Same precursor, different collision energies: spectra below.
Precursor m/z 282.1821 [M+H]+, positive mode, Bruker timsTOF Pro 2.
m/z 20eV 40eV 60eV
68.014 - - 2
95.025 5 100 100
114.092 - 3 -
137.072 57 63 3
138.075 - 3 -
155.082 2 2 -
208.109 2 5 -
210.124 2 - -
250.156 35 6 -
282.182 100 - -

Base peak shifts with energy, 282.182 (C14H24N3O3+) first, then 95.025 (C4H3N2O+) at the top of the ramp.
FRAGMENTS	250.156 C13H20N3O2+; 137.072 C7H9N2O+; 95.025 C4H3N2O+
FORMULA	C14H23N3O3
SMILES	COCC1CC(OC)CN1C(=O)c1cn(C(C)C)cn1
